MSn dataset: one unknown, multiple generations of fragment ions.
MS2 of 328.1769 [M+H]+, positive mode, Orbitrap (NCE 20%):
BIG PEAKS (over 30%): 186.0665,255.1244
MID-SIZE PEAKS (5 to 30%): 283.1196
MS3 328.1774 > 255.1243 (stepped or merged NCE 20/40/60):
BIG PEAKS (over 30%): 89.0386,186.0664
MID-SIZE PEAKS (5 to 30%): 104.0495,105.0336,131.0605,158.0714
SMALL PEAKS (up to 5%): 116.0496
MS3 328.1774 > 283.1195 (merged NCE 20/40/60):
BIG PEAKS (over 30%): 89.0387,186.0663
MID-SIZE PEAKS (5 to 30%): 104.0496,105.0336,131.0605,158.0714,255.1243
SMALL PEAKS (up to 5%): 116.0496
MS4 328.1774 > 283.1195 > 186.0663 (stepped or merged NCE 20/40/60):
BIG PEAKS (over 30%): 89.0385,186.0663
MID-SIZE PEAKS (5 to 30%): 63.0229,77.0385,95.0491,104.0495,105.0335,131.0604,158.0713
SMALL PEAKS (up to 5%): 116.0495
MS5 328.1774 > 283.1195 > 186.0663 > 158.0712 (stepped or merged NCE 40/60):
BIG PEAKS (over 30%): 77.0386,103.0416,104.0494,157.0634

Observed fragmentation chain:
C17H22N5O2+ -(C3H7NO)-> C14H15N4O+
C17H22N5O2+ -(C2H7N)-> C15H15N4O2+ -(C5H7NO)-> C10H8N3O+ -(CO)-> C9H8N3+
Q: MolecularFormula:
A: C17H21N5O2
Q: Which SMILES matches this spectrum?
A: CN(C)C(=O)C1CCCN1C(=O)c1ccc(Cn2cncn2)cc1
